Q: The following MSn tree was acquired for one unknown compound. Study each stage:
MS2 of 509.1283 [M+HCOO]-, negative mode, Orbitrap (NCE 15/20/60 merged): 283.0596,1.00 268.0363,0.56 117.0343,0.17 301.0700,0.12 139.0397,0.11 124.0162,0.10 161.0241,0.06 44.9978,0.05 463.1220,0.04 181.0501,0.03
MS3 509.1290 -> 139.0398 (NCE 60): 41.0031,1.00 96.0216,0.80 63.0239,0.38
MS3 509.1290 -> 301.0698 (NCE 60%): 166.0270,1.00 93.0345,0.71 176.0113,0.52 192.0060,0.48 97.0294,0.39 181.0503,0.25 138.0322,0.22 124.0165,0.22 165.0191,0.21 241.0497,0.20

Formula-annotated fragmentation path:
C23H25O13- -(C16H18O10)-> C7H7O3-
C23H25O13- -(C7H12O7)-> C16H13O6-
Give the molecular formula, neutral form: C22H24O11. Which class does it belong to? Carbohydrates and carbohydrate conjugates. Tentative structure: COc1cc(O)c2c(=O)cc(C3(O)C=CC(OC4OC(CO)C(O)C(O)C4O)C=C3)oc2c1.
